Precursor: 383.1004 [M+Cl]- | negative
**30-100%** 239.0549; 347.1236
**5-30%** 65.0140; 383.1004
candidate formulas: C16H15F3N6 (-0.1 ppm), C10H23ClF2N6OS (-0.2 ppm), C26H17F (-1.2 ppm), C17H23ClF2O3 (+1.8 ppm); 40 CHNOPSFCl formulas within 5 ppm
formula: C16H15F3N6
smiles: Cc1c(CNc2cc(C(F)(F)F)nc(-c3cccnc3)n2)cnn1C
instrument: Orbitrap ID-X
collision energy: merged NCE 15/20/60
